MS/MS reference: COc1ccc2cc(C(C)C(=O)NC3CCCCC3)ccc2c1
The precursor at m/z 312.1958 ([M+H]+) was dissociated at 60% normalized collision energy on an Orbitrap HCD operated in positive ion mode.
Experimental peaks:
185.0958 -> I=100.0 <C13H13O+>
170.0725 -> I=31.5 <C12H10O+>
55.0540 -> I=16.5 <C4H7+>
154.0774 -> I=9.3 <C12H10+>
153.0696 -> I=7.6 <C12H9+>
155.0851 -> I=7.3 <C12H11+>
83.0852 -> I=5.1 <C6H11+>
130.0649 -> I=2.5
158.0723 -> I=2.0 <C11H10O+>
